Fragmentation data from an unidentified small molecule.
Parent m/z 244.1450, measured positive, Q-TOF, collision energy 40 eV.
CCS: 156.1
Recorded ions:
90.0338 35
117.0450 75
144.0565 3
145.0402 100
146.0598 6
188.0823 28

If [M+H-H2O]+ is correct, the neutral compound is 244.1450 + 17.0033 = 261.1483 Da.
At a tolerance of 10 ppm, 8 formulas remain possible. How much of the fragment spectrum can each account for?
C14H19N3O2 +2.1 ppm, 100%
C11H20FN3O3 -2.2 ppm, 0%
C9H19F4N3O +7.1 ppm, 2%
C7H16FN9O +8.1 ppm, 15%
Given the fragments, C14H19N3O2 is the most plausible formula (+2.1 ppm; RDBE 7).
Peak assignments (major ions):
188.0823 C10H10N3O+, loss of C4H8
146.0598 C9H8NO+, loss of C5H10N2
145.0402 C8H5N2O+, loss of C6H13N
117.0450 C7H5N2+, loss of C7H13NO
90.0338 C6H4N+, loss of C8H14N2O
What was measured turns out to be CN(C)CC1CN(c2nc3ccccc3o2)CCO1, i.e. C14H19N3O2.
